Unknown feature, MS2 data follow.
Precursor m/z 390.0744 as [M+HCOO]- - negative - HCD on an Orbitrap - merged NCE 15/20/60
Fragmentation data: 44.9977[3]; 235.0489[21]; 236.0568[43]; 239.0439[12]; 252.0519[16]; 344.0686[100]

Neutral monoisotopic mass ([M+HCOO]-): 390.0744 - 44.9982 = 345.0762 Da
Accurate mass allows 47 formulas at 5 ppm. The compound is C14H14F3N3O2S (+0.9 ppm, 8 rings plus double bonds).
Top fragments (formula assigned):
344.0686 C14H13F3N3O2S-, loss of formic acid from the adduct (CH2O2)
235.0489 C12H6F3N2-, loss of C3H9NO4S
Rough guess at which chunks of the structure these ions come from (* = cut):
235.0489 *c1ccc(Nc2cccc(C(F)(F)F)c2)nc1
Identified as CN(C)S(=O)(=O)c1ccc(Nc2cccc(C(F)(F)F)c2)nc1 (molecular formula C14H14F3N3O2S).
